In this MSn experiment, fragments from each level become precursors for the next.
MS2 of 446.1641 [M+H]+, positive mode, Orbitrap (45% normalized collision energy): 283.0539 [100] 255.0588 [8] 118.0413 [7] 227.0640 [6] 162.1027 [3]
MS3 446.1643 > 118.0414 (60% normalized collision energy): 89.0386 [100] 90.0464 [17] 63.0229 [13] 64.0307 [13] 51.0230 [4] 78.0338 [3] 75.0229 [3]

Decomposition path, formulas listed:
C24H24N5O2S+ -(C16H18N5OS)-> C8H6O+
Q: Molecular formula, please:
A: C24H23N5O2S
Q: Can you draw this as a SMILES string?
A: O=C(c1ccc(CN2C(=O)CSc3ncccc32)cc1)N1CCN(c2ccccn2)CC1
Q: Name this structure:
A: 1-({4-[4-(PYRIDIN-2-YL)PIPERAZINE-1-CARBONYL]PHENYL}METHYL)-1H,2H,3H-PYRIDO[2,3-B][1,4]THIAZIN-2-ONE
